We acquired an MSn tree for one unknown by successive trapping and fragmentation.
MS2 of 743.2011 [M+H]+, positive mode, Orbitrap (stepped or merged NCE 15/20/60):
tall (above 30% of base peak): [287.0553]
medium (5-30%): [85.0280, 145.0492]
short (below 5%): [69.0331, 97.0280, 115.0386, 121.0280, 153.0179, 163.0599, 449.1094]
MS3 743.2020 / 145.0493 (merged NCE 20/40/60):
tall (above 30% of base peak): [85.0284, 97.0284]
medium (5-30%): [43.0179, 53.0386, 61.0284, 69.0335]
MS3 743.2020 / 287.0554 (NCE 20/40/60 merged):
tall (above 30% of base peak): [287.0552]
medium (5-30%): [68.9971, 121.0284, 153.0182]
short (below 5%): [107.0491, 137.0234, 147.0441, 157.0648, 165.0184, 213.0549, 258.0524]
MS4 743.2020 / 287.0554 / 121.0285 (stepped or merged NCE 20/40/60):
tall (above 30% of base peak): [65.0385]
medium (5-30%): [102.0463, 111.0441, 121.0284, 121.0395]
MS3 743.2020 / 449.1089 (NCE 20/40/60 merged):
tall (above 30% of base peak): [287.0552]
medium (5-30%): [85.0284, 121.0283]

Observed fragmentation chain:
C32H39O20+, minus C26H30O16 gives C6H9O4+
C32H39O20+, minus C17H28O14 gives C15H11O6+
C32H39O20+, minus C11H18O9 gives C21H21O11+
formula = C32H38O20
smiles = O=c1c(OC2OC(CO)C(O)C(OC3OC(CO)C(O)C(O)C3OC3OCC(O)C(O)C3O)C2O)c(-c2ccc(O)cc2)oc2cc(O)cc(O)c12
